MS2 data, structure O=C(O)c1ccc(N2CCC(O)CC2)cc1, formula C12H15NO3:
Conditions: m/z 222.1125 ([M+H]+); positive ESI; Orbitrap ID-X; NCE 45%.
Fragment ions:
Peak m/z,int
55.0541,0.19
56.0495,0.02
59.0491,0.03
79.0541,0.02
118.0649,0.04
148.0393,0.15
150.0549,1.00
164.0706,0.04
176.0707,0.13
204.1019,0.13
222.1126,0.23
